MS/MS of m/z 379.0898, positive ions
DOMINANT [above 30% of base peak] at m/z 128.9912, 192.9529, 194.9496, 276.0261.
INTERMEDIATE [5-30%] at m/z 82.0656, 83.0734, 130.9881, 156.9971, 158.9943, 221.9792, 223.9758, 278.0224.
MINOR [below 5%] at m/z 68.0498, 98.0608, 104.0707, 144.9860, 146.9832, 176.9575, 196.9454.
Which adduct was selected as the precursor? [M+H]+
Which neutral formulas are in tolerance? C15H20ClFN2O4S (+2.4 ppm), C18H16F2N2O3S (-6.5 ppm), C16H10F4N6O (-7.1 ppm), C13H19ClF4N2O2S (+8.8 ppm), C12H22Cl2F2N4OS (-9.0 ppm); 167 CHNOPSFCl formulas within 10 ppm
Give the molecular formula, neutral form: C15H20ClFN2O4S
What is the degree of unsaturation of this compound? 6
What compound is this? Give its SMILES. CCN(CC(=O)O)C1CCN(S(=O)(=O)c2cccc(Cl)c2F)CC1
Name: 2-{[1-(3-chloro-2-fluorobenzenesulfonyl)piperidin-4-yl](ethyl)amino}acetic acid
Which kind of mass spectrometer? Bruker timsTOF Pro 2
Which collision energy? 40 eV
CCS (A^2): 183.9
